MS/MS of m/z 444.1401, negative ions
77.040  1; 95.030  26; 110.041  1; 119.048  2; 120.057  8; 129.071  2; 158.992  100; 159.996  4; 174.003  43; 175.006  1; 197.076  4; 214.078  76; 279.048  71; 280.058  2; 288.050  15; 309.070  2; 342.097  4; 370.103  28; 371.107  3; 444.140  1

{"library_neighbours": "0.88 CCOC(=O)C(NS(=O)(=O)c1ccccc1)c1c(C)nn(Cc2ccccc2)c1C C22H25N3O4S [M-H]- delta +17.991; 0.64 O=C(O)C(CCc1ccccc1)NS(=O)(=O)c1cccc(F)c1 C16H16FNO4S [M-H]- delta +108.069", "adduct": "[M-H]-", "formula": "C22H24FN3O4S", "fragments": "370.103 C19H17FN3O2S-, 174.003 C6H5FNO2S-, 158.992 C6H4FO2S-, 95.030 C6H4F-", "smiles": "CCOC(=O)C(NS(=O)(=O)c1ccc(F)cc1)c1c(C)nn(Cc2ccccc2)c1C", "name": "ethyl 2-(1-benzyl-3,5-dimethyl-1H-pyrazol-4-yl)-2-(4-fluorobenzenesulfonamido)acetate", "instrument": "Bruker timsTOF Pro 2", "collision_energy": "40 eV", "ccs": "216.1"}
